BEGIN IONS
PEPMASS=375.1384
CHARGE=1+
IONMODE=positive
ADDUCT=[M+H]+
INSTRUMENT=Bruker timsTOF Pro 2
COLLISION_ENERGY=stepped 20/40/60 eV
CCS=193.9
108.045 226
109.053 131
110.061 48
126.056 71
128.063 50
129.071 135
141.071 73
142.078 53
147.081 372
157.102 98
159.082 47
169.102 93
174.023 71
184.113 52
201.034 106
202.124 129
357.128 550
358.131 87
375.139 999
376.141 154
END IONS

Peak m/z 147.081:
C10H11O+
Which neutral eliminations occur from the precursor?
H2O (water) to 357.128
State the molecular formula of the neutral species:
C19H22N2O4S
Give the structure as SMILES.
COc1cncc(S(=O)(=O)N2CCC3(CC2)OCCc2ccccc23)c1
Identity:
1'-[(5-methoxypyridin-3-yl)sulfonyl]-3,4-dihydrospiro[2-benzopyran-1,4'-piperidine]
